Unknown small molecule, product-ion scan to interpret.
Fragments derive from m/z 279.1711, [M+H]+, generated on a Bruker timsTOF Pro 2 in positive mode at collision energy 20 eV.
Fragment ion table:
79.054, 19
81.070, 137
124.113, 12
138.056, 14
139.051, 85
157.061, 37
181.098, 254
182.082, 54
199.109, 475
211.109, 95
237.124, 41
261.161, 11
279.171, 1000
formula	C15H22N2O3
smiles	o1nc(C(C)C)cc1C(=O)N1CCOC2(CCCC2)C1
